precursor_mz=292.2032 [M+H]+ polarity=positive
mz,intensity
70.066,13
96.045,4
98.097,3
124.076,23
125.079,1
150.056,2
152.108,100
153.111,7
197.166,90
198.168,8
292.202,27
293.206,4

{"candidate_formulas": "C14H30NO3P (-1.4 ppm), C16H25N3O2 (+4.3 ppm), C13H29N3O2S (-7.3 ppm), C11H23F2N7 (-8.2 ppm), C9H22FN9O (+9.6 ppm); 10 CHNOPSFCl formulas within 10 ppm", "formula": "C16H25N3O2", "fragments": "197.166 C11H21N2O+, 152.108 C9H14NO+, 124.076 C7H10NO+, 96.045 C5H6NO+, 70.066 C4H8N+", "smiles": "CN(C)CCC1CCCN1C(=O)CCn1ccccc1=O", "instrument": "Bruker timsTOF Pro 2", "collision_energy": "20/40/60 eV combined"}
